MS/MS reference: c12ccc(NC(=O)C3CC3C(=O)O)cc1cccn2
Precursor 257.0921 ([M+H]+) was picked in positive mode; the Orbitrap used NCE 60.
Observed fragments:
big peaks (over 30%) | 117.057, 145.076 [C9H9N2+], 146.060, 171.056 [C10H7N2O+]
mid-size peaks (5 to 30%) | 118.065, 128.050 [C9H6N+], 144.068 [C9H8N2+], 183.092 [C12H11N2+]
small peaks (up to 5%) | 85.028 [C4H5O2+], 129.057 [C9H7N+], 143.061 [C9H7N2+], 211.087 [C13H11N2O+]
